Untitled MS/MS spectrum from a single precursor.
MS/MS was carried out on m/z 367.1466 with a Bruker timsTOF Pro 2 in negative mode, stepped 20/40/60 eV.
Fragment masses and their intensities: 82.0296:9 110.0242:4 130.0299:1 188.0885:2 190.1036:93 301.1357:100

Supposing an [M+HCOO]- ion, M works out to 367.1466 - 44.9982 = 322.1484 Da.
Searched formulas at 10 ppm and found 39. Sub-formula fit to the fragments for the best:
C17H20F2N2O2 -2.8 ppm, 100%
C12H18N8O3 -5.6 ppm, 100%
C13H16F2N8 +5.6 ppm, 100%
Coverage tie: C17H20F2N2O2 and C12H18N8O3. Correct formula C17H20F2N2O2, mass error -2.8 ppm, RDBE 8.
Main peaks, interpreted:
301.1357 C17H18FN2O2-, loss of CH3FO2
190.1036 C12H13FN-, loss of C6H8FNO4
110.0242 C5H4NO2-, loss of C13H17F2NO2
82.0296 C4H4NO-, loss of C14H17F2NO3
Putative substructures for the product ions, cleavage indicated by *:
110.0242 *C(=O)C1CCC(=O)N1
82.0296 *C1CCC(=O)N1
So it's O=C1CCC(C(=O)NCC2(c3c(F)cccc3F)CCCC2)N1, which fits C17H20F2N2O2.
